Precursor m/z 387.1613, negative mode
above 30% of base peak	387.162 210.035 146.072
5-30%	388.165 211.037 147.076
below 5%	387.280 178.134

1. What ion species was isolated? [M-H]-
2. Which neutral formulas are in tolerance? C18H24N6O2S (+1.1 ppm), C14H32N2O6S2 (-4.1 ppm), C14H24N6O7 (-5.3 ppm); 108 CHNOPSFCl formulas within 10 ppm
3. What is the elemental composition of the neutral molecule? C18H24N6O2S
4. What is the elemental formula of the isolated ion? C18H23N6O2S-
5. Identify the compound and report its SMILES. n1cc(S(=O)(=O)Nc2cc(CC3CCCCC3)n[nH]2)cc2c(C)nn(C)c12
6. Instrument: Bruker timsTOF Pro 2
7. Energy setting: stepped 20/40/60 eV
8. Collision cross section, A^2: 196.8
